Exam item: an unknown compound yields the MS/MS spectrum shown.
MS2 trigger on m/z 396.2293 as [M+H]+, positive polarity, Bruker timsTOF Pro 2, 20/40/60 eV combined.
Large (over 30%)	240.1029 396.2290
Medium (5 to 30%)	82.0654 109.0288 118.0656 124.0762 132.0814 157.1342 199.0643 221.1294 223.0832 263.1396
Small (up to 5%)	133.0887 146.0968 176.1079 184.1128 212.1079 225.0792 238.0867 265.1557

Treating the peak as [M+H]+ leaves a neutral of 396.2293 - 1.0073 = 395.2220 Da.
52 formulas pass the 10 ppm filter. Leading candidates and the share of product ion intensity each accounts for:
C14H31FN7O3P +2.6 ppm, 66%
C23H29N3O3 +2.9 ppm, 92%
C13H27F2N9O3 +3.9 ppm, 72%
C18H30ClN7O +5.0 ppm, 80%
C17H30N7O2P +5.5 ppm, 65%
Most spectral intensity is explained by C23H29N3O3; it sits at +2.9 ppm with RDBE 11.
Subformula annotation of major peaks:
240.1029 C15H14NO2+, loss of C8H16N2O
221.1294 C12H17N2O2+, loss of C11H13NO
118.0656 C8H8N+, loss of C15H22N2O3
109.0288 C6H5O2+, loss of C17H25N3O
82.0654 C5H8N+, loss of C18H22N2O3
Which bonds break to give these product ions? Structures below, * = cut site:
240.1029 *C(=O)c1ccoc1CN1c2ccccc2CC1C
221.1294 *Cc1occc1C(=O)N(C)CC1CCN(*)C1
118.0656 *C1Cc2ccccc2N1*
109.0288 *Cc1occc1C(*)=O
Compound: CC(=O)N1CCC(CN(C)C(=O)c2ccoc2CN2c3ccccc3CC2C)C1; Formula: C23H29N3O3
